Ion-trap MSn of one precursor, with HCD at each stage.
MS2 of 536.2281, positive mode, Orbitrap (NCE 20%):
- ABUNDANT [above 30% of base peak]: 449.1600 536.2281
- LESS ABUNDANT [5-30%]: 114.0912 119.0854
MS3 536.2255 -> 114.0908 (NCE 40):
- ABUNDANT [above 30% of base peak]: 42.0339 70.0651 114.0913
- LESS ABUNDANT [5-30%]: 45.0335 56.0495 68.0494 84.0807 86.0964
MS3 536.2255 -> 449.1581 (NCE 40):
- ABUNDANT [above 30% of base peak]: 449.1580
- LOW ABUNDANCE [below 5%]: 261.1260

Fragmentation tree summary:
C29H29F3N5O2+ -(C23H17F3N4O)-> C6H12NO+
C29H29F3N5O2+ -(C4H9NO)-> C25H20F3N4O+
Ion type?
[M+H]+
Anyone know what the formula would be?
C29H28F3N5O2
Identify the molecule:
AMG-47a
Structure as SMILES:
Cc1ccc(C(=O)Nc2cccc(C(F)(F)F)c2)cc1-c1ccc2nc(NCCN3CCOCC3)ncc2c1
